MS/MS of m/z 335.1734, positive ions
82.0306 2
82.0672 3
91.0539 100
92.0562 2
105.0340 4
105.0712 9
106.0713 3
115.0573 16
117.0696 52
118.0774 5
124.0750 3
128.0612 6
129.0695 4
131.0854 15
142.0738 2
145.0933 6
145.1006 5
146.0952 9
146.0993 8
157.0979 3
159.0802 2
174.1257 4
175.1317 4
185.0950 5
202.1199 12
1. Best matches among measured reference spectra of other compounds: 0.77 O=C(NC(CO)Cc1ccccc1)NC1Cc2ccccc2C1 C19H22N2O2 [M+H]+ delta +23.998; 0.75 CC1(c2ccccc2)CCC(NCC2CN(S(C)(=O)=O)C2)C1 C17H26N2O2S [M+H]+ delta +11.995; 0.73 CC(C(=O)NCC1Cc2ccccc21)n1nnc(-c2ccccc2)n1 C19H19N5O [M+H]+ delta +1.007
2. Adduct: [M+Na]+
3. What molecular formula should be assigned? C19H24N2O2
4. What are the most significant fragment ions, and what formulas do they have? 146.0993 C10H12N+; 131.0854 C10H11+; 118.0774 C9H10+; 117.0696 C9H9+; 105.0712 C8H9+; 105.0340 C7H5O+; 91.0539 C7H7+; 82.0672 C5H8N+
5. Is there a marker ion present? 91.0539 = benzyl/tropylium
6. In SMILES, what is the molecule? CC(C)c1cc(C(=O)N2CCC(c3ccccc3)CC2C)no1
7. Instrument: Bruker timsTOF Pro 2
8. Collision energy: 40 eV
9. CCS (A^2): 195.4
